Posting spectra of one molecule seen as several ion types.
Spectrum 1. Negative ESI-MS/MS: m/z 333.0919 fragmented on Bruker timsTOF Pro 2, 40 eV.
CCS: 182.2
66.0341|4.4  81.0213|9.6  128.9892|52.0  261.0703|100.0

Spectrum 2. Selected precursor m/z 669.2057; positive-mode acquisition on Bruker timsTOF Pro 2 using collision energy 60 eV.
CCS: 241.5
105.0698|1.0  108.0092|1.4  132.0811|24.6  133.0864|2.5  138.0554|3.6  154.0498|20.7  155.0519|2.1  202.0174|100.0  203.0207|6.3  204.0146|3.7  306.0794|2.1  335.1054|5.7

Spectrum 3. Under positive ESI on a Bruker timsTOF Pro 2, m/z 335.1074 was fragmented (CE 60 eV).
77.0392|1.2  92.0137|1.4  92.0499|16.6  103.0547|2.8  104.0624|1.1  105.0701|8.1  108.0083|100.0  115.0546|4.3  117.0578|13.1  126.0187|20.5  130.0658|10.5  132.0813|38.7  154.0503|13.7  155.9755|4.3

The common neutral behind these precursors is 334.0992 from 333.0919 as [M-H]-; 334.0992 from 669.2057 as [2M+H]+; 334.1001 from 335.1074 as [M+H]+.
- Deduce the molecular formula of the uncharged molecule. C16H18N2O4S
- What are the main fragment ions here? from the [2M+H]+ precursor, 202.0174 C7H8NO4S+; 138.0554 C7H8NO2+; 132.0811 C9H10N+
- 2D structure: CCn1cc(S(=O)(=O)N2CCc3ccccc3C2)cc1C(=O)O
- Annotated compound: 1-ethyl-4-(1,2,3,4-tetrahydroisoquinoline-2-sulfonyl)-1H-pyrrole-2-carboxylic acid
